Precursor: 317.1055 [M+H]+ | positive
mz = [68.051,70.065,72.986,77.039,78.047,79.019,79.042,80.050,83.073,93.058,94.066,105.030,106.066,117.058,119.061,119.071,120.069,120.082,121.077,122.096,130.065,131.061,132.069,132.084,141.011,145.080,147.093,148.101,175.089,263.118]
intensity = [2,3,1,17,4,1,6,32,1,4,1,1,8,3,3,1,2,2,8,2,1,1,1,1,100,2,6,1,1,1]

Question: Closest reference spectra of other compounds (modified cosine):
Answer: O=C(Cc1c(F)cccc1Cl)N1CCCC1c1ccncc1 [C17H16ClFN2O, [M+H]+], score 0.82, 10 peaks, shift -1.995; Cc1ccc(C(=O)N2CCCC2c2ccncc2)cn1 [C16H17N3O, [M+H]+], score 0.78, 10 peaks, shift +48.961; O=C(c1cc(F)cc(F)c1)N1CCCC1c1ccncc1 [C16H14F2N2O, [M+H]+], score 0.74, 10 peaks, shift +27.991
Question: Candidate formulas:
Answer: C17H17ClN2O2 (+1.2 ppm), C12H17ClF4N2O (+5.3 ppm), C23H12N2 (-5.8 ppm); 60 CHNOPSFCl formulas within 10 ppm
Question: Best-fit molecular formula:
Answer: C17H17ClN2O2
Question: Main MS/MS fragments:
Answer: 141.011 C7H6ClO+; 80.050 C5H6N+; 77.039 C6H5+
Question: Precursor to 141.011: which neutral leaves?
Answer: C10H12N2O
Question: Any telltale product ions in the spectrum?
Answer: 77.039 = phenyl; 70.065 = pyrrolinium (proline/pyrrolidine immonium)
Question: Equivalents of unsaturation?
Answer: 10
Question: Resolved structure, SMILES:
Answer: O=C(Cc1ccc(O)cc1Cl)N1CCCC1c1ccncc1
Question: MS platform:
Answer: Bruker timsTOF Pro 2
Question: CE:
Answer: 60 eV
Question: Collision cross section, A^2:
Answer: 175.2
